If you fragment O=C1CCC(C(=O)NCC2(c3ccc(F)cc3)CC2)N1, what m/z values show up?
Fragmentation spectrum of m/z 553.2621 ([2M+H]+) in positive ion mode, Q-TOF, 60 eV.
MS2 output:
mz;Abundance;annotation
84.044;0.52;C4H6NO+
109.045;0.23;C7H6F+
121.045;0.34;C8H6F+
129.067;0.10;C5H9N2O2+
149.076;0.82;C10H10F+
166.103;1.00;C10H13FN+
